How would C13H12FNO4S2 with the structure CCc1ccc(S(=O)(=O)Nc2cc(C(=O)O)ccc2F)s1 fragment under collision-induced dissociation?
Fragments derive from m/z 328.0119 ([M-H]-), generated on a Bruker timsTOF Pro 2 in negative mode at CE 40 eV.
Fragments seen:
89.027 [7%] [C6H3N-]
109.034 [31%]
110.007 [3%]
110.020 [7%] [C6H6S-]
111.028 [100%] [C6H7S-]
125.029 [9%]
152.989 [4%] [C6H3NO2S-]
154.031 [7%] [C7H5FNO2-]
174.989 [19%] [C6H7O2S2-]
184.023 [9%]
185.030 [17%]
200.017 [3%]
200.053 [2%]
268.998 [9%]
284.023 [26%] [C12H11FNO2S2-]
328.013 [12%] [C13H11FNO4S2-]
